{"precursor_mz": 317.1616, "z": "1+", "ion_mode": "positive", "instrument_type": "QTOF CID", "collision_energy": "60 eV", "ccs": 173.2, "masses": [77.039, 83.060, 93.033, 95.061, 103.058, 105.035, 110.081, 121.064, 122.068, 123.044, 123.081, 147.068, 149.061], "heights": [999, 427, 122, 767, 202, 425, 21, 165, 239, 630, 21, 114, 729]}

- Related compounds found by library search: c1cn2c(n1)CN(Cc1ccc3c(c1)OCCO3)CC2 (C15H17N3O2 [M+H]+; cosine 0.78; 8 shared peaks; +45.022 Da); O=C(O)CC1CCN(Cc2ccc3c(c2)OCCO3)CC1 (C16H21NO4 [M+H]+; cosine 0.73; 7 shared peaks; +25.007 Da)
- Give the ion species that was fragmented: [M+H]+
- Neutral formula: C16H20N4O3
- Write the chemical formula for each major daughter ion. 149.061 C9H9O2+, 95.061 C5H7N2+, 77.039 C6H5+
- Signature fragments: 77.039 = phenyl
- Output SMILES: CN(Cc1cnn(C)c1)C(=O)NCc1ccc2c(c1)OCCO2
